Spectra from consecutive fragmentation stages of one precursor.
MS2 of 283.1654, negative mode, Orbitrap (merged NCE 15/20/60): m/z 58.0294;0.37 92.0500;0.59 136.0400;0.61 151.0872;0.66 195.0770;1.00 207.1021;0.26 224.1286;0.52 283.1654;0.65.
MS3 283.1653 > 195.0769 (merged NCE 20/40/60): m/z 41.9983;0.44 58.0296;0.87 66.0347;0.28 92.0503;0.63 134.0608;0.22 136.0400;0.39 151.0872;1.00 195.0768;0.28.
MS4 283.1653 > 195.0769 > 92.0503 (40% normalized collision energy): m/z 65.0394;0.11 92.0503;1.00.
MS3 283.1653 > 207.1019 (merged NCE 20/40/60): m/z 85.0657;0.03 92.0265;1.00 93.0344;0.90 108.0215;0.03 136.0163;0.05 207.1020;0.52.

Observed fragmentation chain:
C14H23N2O4- -(C5H12O)-> C9H11N2O3- -(C3H5NO3)-> C6H6N-
C14H23N2O4- -(C2H8N2O)-> C12H15O3-
Adduct: [M-H]-
Formula: C14H24N2O4
Smiles: CCC(CC)OC1C=C(C(=O)O)CC(N)C1NC(C)=O
Name: Oseltamivir acid
